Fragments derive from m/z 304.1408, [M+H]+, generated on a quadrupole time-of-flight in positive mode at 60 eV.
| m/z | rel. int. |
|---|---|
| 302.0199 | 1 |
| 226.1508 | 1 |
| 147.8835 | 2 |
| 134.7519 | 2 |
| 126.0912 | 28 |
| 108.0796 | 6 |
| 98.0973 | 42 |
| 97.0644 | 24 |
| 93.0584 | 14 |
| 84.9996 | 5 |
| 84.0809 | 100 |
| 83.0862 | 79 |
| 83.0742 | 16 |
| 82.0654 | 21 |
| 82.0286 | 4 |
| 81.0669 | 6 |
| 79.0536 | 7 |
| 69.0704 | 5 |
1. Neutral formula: C14H17N5O3
2. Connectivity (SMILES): COc1cnc(-c2noc(C(=O)N3CCC(C)CC3)n2)cn1
3. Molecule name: 2-methoxy-5-[5-(4-methylpiperidine-1-carbonyl)-1,2,4-oxadiazol-3-yl]pyrazine
